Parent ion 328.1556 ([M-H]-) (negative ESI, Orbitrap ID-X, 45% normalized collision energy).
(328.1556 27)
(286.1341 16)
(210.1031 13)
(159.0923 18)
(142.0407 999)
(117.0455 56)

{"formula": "C20H19N5", "class": "Benzonitriles", "name": "Dapivirine", "smiles": "N(c1ccnc(Nc2ccc(C#N)cc2)n1)c1c(C)cc(C)cc1C"}
